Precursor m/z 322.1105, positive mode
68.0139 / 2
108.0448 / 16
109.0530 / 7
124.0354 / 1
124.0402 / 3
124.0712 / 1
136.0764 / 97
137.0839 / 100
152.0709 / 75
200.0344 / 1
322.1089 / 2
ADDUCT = [M+H]+
FORMULA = C16H19NO4S
FRAGMENTS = 137.0839 C8H11NO+; 136.0764 C8H10NO+; 109.0530 C6H7NO+; 108.0448 C6H6NO+
SMILES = c1(OC)ccc(C)cc1S(=O)(=O)Nc1ccc(OCC)cc1
INSTRUMENT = Bruker timsTOF Pro 2
COLLISION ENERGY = 20 eV
CCS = 174.6
